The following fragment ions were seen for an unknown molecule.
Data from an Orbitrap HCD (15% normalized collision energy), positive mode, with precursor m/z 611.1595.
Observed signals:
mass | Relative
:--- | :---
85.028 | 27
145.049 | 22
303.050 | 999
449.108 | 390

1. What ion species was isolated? [M+H]+
2. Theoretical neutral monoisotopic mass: 610.1534
3. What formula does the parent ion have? C27H31O16+
4. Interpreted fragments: 449.108 C21H21O11+, 303.050 C15H11O7+
5. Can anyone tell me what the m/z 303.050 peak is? C15H11O7+
6. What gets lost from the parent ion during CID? C6H10O5 (an anhydrohexose) to 449.108
7. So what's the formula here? C27H30O16
8. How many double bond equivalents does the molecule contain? 13
9. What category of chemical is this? Phenylpropanoids and polyketides / Flavonoids
10. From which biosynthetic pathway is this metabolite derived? Shikimates and Phenylpropanoids > Flavonoids
11. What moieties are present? phenol; alcohol; glycoside; benzene ring
12. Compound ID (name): Sinocrassoside C1
13. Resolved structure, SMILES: CC1OC(Oc2cc(O)c3c(=O)c(OC4OC(CO)C(O)C(O)C4O)c(-c4ccc(O)cc4)oc3c2O)C(O)C(O)C1O
14. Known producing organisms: Sinocrassula indica, Sedum sarmentosum
